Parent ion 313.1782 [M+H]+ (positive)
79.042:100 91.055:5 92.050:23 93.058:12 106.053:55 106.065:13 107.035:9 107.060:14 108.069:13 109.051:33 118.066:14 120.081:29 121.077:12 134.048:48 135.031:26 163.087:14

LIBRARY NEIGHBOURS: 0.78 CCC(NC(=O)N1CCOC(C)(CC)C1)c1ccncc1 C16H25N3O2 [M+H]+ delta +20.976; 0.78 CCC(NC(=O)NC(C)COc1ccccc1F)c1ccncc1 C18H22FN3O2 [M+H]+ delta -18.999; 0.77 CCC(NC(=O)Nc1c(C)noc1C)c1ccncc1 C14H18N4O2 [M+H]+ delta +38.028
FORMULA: C16H20N6O
FRAGMENTS: 135.031 C5H3N4O+; 134.048 C5H4N5+; 120.081 C8H10N+; 109.051 C4H5N4+; 107.060 C6H7N2+; 106.053 C6H6N2+; 92.050 C6H6N+; 79.042 C5H5N+
GROUPS: nitrile, urea, pyridine, pyrazole
SMILES: N(C(=O)Nc1nn(C(C)C)cc1C#N)C(CC)c1ccncc1
INSTRUMENT: Bruker timsTOF Pro 2
COLLISION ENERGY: 60 eV
CCS: 180.9
